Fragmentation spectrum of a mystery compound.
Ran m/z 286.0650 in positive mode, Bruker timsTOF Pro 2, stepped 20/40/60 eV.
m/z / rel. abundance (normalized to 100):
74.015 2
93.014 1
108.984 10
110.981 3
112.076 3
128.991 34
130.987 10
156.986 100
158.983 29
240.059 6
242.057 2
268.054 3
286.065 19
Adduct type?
[M+H]+
Annotated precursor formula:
C13H14ClFNO3+
Which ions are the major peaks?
240.059 C12H12ClFNO+; 156.986 C7H3ClFO+; 128.991 C6H3ClF+; 108.984 C6H2Cl+
Molecular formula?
C13H13ClFNO3
Substructures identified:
carboxylic acid, amide, benzene ring, piperidine, aryl fluoride, aryl chloride
Candidate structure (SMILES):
O=C(O)C1CCN(C(=O)c2ccc(Cl)cc2F)CC1
